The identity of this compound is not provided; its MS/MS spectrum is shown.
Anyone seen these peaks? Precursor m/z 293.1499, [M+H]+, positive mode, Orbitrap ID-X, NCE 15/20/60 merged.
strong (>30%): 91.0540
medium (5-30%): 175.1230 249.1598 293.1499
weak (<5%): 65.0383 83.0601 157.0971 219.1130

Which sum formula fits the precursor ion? C15H21N2O4+. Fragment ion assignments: 249.1598 C14H21N2O2+; 175.1230 C11H15N2+; 157.0971 C7H13N2O2+; 91.0540 C7H7+. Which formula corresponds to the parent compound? C15H20N2O4. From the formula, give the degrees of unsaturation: 7. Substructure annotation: ester; secondary amine; carbamate; benzene ring; piperazine. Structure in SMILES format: CCOC(=O)C1CNCCN1C(=O)OCc1ccccc1.
